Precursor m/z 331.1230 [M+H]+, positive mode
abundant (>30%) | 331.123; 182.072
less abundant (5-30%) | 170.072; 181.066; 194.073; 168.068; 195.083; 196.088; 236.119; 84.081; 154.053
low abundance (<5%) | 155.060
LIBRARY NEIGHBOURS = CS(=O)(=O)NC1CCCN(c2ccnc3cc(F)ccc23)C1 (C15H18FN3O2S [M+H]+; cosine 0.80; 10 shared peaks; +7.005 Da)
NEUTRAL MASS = 330.1150
FORMULA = C16H18N4O2S
FRAGMENTS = 196.088 C12H10N3+; 194.073 C12H8N3+; 182.072 C11H8N3+; 170.072 C10H8N3+; 168.068 C11H8N2+
GROUPS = nitrile; sulfonamide; benzene ring; pyridine; piperidine
NAME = N-[1-(3-cyanoquinolin-4-yl)piperidin-3-yl]methanesulfonamide
SMILES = CS(=O)(=O)NC1CCCN(c2c(C#N)cnc3ccccc23)C1
INSTRUMENT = Bruker timsTOF Pro 2
COLLISION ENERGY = stepped 20/40/60 eV
CCS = 169.1
